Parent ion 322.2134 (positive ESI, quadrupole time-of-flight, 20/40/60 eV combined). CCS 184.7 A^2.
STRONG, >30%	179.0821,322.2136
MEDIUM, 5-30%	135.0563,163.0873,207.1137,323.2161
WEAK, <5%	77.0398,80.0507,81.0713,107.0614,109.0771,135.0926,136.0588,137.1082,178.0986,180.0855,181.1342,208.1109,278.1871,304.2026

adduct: [M+H]+
neutral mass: 321.2052
formula: C17H27N3O3
smiles: OC1CC(CCNC(=O)c2c3c(nn2CC)C(C)OC(C)C3)C1
